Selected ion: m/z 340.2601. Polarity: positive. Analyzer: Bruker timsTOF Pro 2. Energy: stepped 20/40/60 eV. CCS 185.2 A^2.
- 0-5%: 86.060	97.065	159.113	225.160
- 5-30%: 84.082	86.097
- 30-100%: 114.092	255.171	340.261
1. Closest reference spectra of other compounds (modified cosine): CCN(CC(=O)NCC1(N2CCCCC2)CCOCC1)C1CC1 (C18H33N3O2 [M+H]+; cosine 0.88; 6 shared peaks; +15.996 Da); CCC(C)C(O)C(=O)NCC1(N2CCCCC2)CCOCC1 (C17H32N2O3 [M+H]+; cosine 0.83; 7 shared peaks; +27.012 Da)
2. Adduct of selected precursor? [M+H]+
3. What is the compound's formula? C18H33N3O3
4. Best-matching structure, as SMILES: C1COC(C(=O)NCC2(N3CCCCC3)CCOCC2)CN1CC
